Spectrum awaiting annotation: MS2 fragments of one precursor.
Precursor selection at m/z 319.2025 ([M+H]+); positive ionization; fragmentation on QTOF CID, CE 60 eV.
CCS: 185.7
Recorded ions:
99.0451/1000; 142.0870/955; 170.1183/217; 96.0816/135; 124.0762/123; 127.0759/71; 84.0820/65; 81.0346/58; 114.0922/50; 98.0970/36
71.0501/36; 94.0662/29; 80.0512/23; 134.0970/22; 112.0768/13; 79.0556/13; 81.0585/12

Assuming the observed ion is [M+H]+, M is 319.2025 - 1.0073 = 318.1952 Da.
We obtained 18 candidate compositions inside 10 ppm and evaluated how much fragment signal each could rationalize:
C15H27FN2O4 -0.8 ppm, 50%
C18H26N2O3 +2.8 ppm, 50%
C12H27N6O2P +6.0 ppm, 51%
C11H23FN8O2 +7.6 ppm, 51%
C15H30N2O3S -7.8 ppm, 49%
Coverage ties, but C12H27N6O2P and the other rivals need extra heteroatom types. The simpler C18H26N2O3 is right (+2.8 ppm; RDBE 7).
Main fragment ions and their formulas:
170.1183 C9H16NO2+, loss of C9H11NO
142.0870 C7H12NO2+, loss of C11H15NO
124.0762 C7H10NO+, loss of C11H17NO2
99.0451 C5H7O2+, loss of C13H20N2O
96.0816 C6H10N+, loss of C12H17NO3
The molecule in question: ethyl 1-{[(3,5-dimethylphenyl)carbamoyl]methyl}piperidine-3-carboxylate (C18H26N2O3), SMILES Cc1cc(C)cc(NC(=O)CN2CCCC(C(=O)OCC)C2)c1.
